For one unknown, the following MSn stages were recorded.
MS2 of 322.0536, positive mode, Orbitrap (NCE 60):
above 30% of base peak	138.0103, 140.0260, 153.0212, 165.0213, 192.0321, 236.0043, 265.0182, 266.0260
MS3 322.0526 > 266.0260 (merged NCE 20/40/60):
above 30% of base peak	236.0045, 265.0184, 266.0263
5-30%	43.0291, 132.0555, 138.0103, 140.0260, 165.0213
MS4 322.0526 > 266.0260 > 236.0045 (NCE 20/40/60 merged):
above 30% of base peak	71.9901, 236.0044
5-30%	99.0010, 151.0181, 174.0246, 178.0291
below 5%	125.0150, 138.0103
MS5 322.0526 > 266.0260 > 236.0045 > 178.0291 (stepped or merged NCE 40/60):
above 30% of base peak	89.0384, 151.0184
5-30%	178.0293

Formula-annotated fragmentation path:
C13H13ClN5OS+ -(C3H4O)-> C10H9ClN5S+ -(H2N2)-> C10H7ClN3S+
Ionized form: [M+H]+. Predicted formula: C13H12ClN5OS. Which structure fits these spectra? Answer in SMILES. CC(=O)CSc1nnc2n1N=CN(c1cccc(Cl)c1)C2.
